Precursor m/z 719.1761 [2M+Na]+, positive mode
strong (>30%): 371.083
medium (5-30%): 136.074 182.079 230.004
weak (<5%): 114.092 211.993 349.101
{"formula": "C14H15F3N2O5", "fragments": "182.079 C7H13NNaO3+, 136.074 C6H11NNaO+", "groups": "carboxylic acid, amide, methoxy, pyridine, pyrrolidine, trifluoromethyl", "smiles": "COCC1(C(=O)O)CCCN1C(=O)c1ccc(C(F)(F)F)[nH]c1=O", "name": "2-(methoxymethyl)-1-[2-oxo-6-(trifluoromethyl)-1,2-dihydropyridine-3-carbonyl]pyrrolidine-2-carboxylic acid", "instrument": "Bruker timsTOF Pro 2", "collision_energy": "stepped 20/40/60 eV", "ccs": "252.3"}
